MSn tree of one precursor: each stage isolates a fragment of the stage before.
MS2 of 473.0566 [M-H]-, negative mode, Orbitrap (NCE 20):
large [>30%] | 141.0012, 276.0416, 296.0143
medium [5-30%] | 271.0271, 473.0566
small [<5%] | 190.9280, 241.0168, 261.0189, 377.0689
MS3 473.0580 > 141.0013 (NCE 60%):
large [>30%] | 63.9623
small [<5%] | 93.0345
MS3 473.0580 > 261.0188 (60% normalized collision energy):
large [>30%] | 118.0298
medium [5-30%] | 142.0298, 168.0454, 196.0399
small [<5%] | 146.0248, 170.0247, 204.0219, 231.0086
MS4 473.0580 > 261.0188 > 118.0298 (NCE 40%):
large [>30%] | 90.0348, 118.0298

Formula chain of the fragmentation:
C22H18ClN2O6S- -(C16H13ClN2O4)-> C6H5O2S-
formula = C22H19ClN2O6S
smiles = C(=O)(CN(c1cc(Cl)ccc1OC)S(=O)(=O)c1ccccc1)Nc1ccc2c(c1)OCO2
